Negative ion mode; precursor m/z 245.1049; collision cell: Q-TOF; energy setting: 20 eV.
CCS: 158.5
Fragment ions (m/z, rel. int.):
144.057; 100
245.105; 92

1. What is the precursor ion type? [M-H]-
2. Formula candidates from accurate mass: C7H17F3N4S (-1.7 ppm), C12H14N4O2 (+2.0 ppm), C9H15FN4O3 (-2.6 ppm), C9H18ClF3N2 (+4.5 ppm); 11 CHNOPSFCl formulas within 10 ppm
3. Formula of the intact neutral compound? C12H14N4O2
4. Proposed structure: O=C(NCCCO)c1cc(-c2ccncc2)[nH]n1
